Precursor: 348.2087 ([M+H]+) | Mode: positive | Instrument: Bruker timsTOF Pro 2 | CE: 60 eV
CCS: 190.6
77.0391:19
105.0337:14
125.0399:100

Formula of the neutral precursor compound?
C19H26FN3O2
Formula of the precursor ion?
C19H27FN3O2+
Main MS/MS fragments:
125.0399 C7H6FO+; 105.0337 C7H5O+; 77.0391 C6H5+
Any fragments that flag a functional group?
77.0391 = phenyl
SMILES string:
CCOc1ccc(CN2CCCC(c3nnc(CC)o3)C2C)cc1F
Identify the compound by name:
(2S,3S)-1-[(4-ethoxy-3-fluorophenyl)methyl]-3-(5-ethyl-1,3,4-oxadiazol-2-yl)-2-methylpiperidine
